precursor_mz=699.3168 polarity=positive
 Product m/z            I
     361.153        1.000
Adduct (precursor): [2M+Na]+. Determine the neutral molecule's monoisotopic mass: 338.1630. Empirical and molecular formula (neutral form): C20H22N2O3. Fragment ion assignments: 361.153 C20H22N2NaO3+. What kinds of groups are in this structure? amide, benzene ring, pyrrolidine. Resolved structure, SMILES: c1ccccc1C(OCC(=O)N1CCC(C(N)=O)C1)c1ccccc1. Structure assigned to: 1-[2-(diphenylmethoxy)acetyl]pyrrolidine-3-carboxamide. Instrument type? Bruker timsTOF Pro 2. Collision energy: stepped 20/40/60 eV. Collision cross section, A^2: 264.3.
